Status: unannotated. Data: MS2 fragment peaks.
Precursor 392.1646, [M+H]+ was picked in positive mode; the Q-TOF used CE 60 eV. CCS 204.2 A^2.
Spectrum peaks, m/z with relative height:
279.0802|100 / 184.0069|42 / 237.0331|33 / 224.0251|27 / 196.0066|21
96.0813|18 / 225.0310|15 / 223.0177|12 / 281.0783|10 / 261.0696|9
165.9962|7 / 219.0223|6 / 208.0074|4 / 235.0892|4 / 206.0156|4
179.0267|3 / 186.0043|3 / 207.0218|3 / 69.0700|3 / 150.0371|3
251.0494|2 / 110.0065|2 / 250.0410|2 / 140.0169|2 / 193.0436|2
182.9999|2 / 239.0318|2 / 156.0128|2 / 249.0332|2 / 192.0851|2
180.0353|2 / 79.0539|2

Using [M+H]+, the arithmetic 392.1646 - 1.0073 gives 391.1573 Da for M.
With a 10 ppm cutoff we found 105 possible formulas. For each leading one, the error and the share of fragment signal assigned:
C12H25N9O2S2 +0.2 ppm, 81%
C19H25N3O4S +1.9 ppm, 83%
C17H27F2N3OS2 +2.5 ppm, 78%
C17H27FNO6P +3.4 ppm, 75%
C16H29ClF3NO2S +3.5 ppm, 69%
Of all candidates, C19H25N3O4S explains the product ions best (+1.9 ppm, RDBE 9).
Fragment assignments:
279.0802 C13H15N2O3S+, loss of C6H11NO
261.0696 C13H13N2O2S+, loss of C6H13NO2
237.0331 C10H9N2O3S+, loss of C9H17NO
235.0892 C12H15N2OS+, loss of C7H11NO3
219.0223 C10H7N2O2S+, loss of C9H19NO2
206.0156 C9H6N2O2S+, loss of C10H20NO2
96.0813 C6H10N+, loss of C13H16N2O4S
Assigned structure Cc1c(C(=O)OCC(=O)NCC(C)C)sc2nc3n(c(=O)c12)CCCCC3; molecular formula C19H25N3O4S.
